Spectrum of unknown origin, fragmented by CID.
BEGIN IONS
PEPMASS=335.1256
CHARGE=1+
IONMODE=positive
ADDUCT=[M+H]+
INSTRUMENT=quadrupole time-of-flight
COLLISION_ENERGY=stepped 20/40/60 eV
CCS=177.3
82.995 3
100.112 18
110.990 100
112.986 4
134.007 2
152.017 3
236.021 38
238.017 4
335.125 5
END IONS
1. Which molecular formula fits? C17H22N2OS2
2. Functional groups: amide; tertiary amine; piperidine; thiophene
3. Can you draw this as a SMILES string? C1CC(C)CCN1C(CNC(=O)c1cccs1)c1cccs1
4. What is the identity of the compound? N-[2-(4-methylpiperidin-1-yl)-2-(thiophen-2-yl)ethyl]thiophene-2-carboxamide
